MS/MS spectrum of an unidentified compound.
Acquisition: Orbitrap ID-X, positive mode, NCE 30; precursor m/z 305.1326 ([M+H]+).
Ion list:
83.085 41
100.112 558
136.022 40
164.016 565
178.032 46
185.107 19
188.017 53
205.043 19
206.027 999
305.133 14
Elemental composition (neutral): C16H20N2O2S
What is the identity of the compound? N-cyclohexyl-2-(3-oxo-3,4-dihydro-2H-1,4-benzothiazin-2-yl)acetamide
Report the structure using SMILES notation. O=C(CC1Sc2ccccc2NC1=O)NC1CCCCC1
